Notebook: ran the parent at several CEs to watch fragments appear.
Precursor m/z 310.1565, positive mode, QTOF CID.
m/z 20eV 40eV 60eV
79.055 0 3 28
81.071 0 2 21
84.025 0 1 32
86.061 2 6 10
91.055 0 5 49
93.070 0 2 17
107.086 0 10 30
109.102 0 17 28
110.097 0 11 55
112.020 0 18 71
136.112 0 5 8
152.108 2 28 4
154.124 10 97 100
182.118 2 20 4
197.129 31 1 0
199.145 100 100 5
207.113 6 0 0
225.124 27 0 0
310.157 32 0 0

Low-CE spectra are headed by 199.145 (C10H19N2O2+); high-CE spectra are headed by 154.124 (C9H16NO+).
1. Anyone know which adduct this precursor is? [M+H]+
2. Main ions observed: 225.124 C11H17N2O3+; 199.145 C10H19N2O2+; 182.118 C10H16NO2+; 154.124 C9H16NO+; 112.020 C5H3FNO+; 110.097 C7H12N+; 109.102 C8H13+; 107.086 C8H11+
3. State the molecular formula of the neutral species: C15H20FN3O3
4. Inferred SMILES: NC(=O)C1CCC(C2CCN(C(=O)c3cc(F)c[nH]3)CC2)O1
